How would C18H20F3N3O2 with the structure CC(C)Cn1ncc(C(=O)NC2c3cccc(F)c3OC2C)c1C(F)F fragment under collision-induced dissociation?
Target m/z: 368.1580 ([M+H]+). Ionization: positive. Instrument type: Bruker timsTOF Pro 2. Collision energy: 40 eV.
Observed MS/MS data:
mz=95.0251; rel=6 | mz=103.0545; rel=18; ion=C8H7+ | mz=122.0351; rel=100 | mz=123.0607; rel=66; ion=C8H8F+ | mz=142.0415; rel=52; ion=C5H5FN3O+ | mz=145.0213; rel=12; ion=C5H3F2N2O+ | mz=151.0560; rel=55 | mz=162.0473; rel=14; ion=C5H6F2N3O+.
Collision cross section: 190.5
